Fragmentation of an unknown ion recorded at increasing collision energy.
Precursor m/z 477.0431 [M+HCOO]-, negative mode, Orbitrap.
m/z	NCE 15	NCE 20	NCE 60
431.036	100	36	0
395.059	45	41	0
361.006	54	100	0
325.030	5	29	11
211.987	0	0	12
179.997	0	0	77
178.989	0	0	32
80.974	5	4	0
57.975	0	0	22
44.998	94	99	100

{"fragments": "431.036 C14H13ClF5N4O2S-; 395.059 C14H12F5N4O2S-", "formula": "C14H14ClF5N4O2S", "name": "Padsevonil", "smiles": "COCc1nn2c(CN3CC(CC(F)(F)Cl)CC3=O)c(C(F)(F)F)nc2s1"}
